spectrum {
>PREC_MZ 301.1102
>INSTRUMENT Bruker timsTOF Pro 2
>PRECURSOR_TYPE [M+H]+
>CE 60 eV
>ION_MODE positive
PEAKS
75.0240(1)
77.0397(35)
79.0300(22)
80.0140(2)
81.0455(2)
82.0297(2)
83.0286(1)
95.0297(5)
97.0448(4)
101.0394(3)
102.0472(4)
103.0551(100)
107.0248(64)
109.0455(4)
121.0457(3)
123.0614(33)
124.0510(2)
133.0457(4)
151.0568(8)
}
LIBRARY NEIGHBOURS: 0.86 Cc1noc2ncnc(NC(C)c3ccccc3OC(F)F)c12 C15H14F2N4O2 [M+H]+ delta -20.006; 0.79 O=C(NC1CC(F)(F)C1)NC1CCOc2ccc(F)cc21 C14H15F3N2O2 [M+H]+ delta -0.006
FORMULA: C15H13FN4O2
PRECURSOR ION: C15H14FN4O2+
FRAGMENTS: 151.0568 C9H8FO+, 123.0614 C8H8F+, 95.0297 C6H4F+
DIAGNOSTIC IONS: 109.0455 = fluorobenzyl
SMILES: Cc1noc2ncnc(NC3CCOc4ccc(F)cc43)c12
